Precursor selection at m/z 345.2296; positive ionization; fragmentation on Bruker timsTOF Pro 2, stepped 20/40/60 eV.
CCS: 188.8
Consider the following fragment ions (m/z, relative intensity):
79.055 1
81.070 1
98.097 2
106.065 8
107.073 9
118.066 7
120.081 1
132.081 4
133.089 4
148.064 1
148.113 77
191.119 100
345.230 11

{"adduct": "[M+H]+", "neutral_mass": "344.2212", "precursor_ion": "C19H29N4O2+", "fragments": "191.119 C11H15N2O+, 148.113 C10H14N+, 118.066 C8H8N+, 107.073 C7H9N+, 106.065 C7H8N+", "formula": "C19H28N4O2", "rdbe": "8", "groups": "lactam, urea, pyridine, piperazine", "smiles": "Cc1cccnc1C(NC(=O)N1CC(=O)NC2CCCCC21)C(C)C", "name": "N-[2-methyl-1-(3-methylpyridin-2-yl)propyl]-3-oxo-decahydroquinoxaline-1-carboxamide"}
